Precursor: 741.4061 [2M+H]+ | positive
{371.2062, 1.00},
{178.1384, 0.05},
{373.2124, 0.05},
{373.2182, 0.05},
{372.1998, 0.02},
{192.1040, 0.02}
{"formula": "C20H26N4O3", "fragments": "371.2062 C20H27N4O3+", "smiles": "CCc1nc(C)cc(N(C)C2CCN(c3cc(OC)cc(OC)c3)C2=O)n1", "name": "1-(3,5-dimethoxyphenyl)-3-[(2-ethyl-6-methylpyrimidin-4-yl)(methyl)amino]pyrrolidin-2-one", "instrument": "Bruker timsTOF Pro 2", "collision_energy": "60 eV", "ccs": "272.4"}
